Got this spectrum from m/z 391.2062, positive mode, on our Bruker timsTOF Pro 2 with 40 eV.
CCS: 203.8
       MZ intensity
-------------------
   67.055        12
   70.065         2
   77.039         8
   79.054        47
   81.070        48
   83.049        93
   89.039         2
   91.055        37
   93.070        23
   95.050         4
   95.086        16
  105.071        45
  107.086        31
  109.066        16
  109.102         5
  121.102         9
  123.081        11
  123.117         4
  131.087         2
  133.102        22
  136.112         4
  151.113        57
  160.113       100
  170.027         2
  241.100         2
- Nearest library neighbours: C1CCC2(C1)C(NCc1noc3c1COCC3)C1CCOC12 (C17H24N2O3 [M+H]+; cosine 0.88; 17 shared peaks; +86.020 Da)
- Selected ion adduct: [M+H]+
- Which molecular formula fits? C21H30N2O3S
- Characteristic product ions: 91.055 = benzyl/tropylium
- Enter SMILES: O=S(=O)(c1ccc(CNC2C3CCOC3C23CCCC3)cc1)N1CCCC1
